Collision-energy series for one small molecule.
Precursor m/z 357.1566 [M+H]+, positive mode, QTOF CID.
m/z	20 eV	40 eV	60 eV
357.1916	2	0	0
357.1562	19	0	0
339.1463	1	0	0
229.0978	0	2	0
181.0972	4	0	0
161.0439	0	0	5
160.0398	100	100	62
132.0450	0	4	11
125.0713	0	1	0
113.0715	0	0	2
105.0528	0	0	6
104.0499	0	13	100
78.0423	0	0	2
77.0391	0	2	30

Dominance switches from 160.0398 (C9H6NO2+) to 104.0499 (C7H6N+) across the collision energy range.
Q: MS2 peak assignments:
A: 160.0398 C9H6NO2+, 132.0450 C8H6NO+, 104.0499 C7H6N+, 77.0391 C6H5+
Q: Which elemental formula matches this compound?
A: C18H20N4O4
Q: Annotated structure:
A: CCn1cc(OC2COCC2NC(=O)c2ccc3nc(C)oc3c2)cn1
